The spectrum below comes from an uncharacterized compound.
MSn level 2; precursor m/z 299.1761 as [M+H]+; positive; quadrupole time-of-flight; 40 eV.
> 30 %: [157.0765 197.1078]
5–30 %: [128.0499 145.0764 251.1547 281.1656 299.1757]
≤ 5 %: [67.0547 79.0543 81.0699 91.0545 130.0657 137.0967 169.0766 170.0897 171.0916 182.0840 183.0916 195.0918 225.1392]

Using [M+H]+, the arithmetic 299.1761 - 1.0073 gives 298.1688 Da for M.
10 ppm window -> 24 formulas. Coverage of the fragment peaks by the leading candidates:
C9H24FN6O2P +2.0 ppm, 85%
C18H22N2O2 +2.3 ppm, 99%
C8H20F2N8O2 +3.7 ppm, 88%
C11H19FN8O +7.5 ppm, 65%
Of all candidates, C18H22N2O2 explains the product ions best (+2.3 ppm, RDBE 9).
Subformula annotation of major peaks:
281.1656 C18H21N2O+, loss of water (H2O)
251.1547 C17H19N2+, loss of CH4O2
225.1392 C15H17N2+, loss of C3H6O2 (methyl acetate or propionic acid)
197.1078 C13H13N2+, loss of C5H10O2
171.0916 C11H11N2+, loss of C7H12O2
157.0765 C10H9N2+, loss of C8H14O2
145.0764 C9H9N2+, loss of C9H14O2
128.0499 C9H6N+, loss of C9H17NO2
79.0543 C6H7+, loss of C12H16N2O2
Candidate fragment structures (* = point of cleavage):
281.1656 *C1CCOCC1C1CCCN1c1ccc2ccccc2n1
225.1392 *CC(*)C1CCCN1c1ccc2ccccc2n1
197.1078 *C1CCCN1c1ccc2ccccc2n1
171.0916 *CCN(*)c1ccc2ccccc2n1
Compound: OC1CCOCC1C1CCCN1c1ccc2ccccc2n1; Formula: C18H22N2O2
